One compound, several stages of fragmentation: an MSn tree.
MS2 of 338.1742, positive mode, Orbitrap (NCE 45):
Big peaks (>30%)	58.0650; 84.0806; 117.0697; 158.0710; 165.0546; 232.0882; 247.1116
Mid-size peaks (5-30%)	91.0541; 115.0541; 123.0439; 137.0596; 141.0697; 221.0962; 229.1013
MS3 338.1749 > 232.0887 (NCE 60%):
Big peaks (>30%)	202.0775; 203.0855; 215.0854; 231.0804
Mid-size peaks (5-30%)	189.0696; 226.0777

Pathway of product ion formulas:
C21H24NO3+ -(C4H12NO2)-> C17H12O+
{"adduct": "[M+H]+", "formula": "C21H23NO3", "class": "Dibenzoxepines", "smiles": "CN(C)CCC=C1c2ccccc2COc2ccc(CC(=O)O)cc21", "name": "Olopatadine"}
